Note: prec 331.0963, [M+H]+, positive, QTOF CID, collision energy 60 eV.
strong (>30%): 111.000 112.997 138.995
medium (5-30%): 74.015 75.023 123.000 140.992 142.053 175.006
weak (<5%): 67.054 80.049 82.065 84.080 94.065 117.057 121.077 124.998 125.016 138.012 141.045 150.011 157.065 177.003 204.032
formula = C16H15ClN4O2
smiles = N#Cc1nc(-c2ccc(Cl)cc2)oc1N1CCC(C(N)=O)CC1
